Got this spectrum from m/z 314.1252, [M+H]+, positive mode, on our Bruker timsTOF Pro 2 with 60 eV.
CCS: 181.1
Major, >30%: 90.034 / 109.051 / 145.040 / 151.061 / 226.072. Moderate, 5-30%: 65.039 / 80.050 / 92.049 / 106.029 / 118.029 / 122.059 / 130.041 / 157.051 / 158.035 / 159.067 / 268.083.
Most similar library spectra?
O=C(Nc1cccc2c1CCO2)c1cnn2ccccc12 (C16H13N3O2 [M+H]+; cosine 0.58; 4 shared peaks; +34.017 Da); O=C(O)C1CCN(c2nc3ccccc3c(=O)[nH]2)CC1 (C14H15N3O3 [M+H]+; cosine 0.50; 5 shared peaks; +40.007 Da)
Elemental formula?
C15H15N5O3
Interpreted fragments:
268.083 C13H10N5O2+, 226.072 C11H8N5O+, 151.061 C6H7N4O+, 109.051 C4H5N4+, 106.029 C6H4NO+, 92.049 C6H6N+, 90.034 C6H4N+, 80.050 C5H6N+
Neutral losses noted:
C2H6O (ethanol) to 268.083
Does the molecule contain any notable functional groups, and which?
carbamate; benzene ring; pyrimidine
SMILES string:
CCOC(=O)Nc1ccc(Oc2cc(C)nc3ncnn23)cc1
